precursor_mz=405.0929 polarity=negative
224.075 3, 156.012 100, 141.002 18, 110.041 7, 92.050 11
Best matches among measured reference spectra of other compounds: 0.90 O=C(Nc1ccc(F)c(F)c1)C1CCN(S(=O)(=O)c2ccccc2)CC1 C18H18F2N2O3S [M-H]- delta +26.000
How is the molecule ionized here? [M-H]-
neutral_monoisotopic_mass: 406.0999
Neutral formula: C19H19FN2O5S
Proposed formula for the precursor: C19H18FN2O5S-
Q: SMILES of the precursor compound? O=C(O)c1ccc(S(=O)(=O)N2CCC(C(=O)Nc3ccc(F)cc3)CC2)cc1
MS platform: Bruker timsTOF Pro 2
CE: 40 eV
CCS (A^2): 188.7
